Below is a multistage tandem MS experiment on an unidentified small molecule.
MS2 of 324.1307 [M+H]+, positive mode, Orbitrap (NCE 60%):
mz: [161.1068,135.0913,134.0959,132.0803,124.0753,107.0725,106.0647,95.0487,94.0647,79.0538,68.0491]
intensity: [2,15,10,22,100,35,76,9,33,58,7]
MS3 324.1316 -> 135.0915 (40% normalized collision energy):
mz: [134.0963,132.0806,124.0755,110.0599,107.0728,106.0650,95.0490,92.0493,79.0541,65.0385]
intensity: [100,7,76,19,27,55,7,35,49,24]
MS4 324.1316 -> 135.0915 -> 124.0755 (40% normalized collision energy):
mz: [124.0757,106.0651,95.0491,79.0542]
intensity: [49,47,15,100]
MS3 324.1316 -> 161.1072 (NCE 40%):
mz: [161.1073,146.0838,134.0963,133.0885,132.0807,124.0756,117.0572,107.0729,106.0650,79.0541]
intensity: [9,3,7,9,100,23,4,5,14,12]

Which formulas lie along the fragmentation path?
C16H17F3N3O+ -(C8H6F3NO)-> C8H11N2+
C16H17F3N3O+ -(C6H4F3NO)-> C10H13N2+
Q: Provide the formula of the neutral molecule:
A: C16H16F3N3O
Q: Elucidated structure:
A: Cc1cccc(CN2CC(Oc3ccnc(C(F)(F)F)c3)C2)n1
